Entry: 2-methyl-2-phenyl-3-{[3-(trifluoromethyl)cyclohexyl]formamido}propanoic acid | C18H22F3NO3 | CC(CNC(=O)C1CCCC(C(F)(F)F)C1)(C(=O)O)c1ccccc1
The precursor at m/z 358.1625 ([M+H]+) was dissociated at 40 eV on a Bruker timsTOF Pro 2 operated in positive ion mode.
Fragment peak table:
strong (>30%): 131.0673 134.0970 151.0737
medium (5-30%): 111.0609 117.0702
weak (<5%): 91.0542 109.0450 115.0543
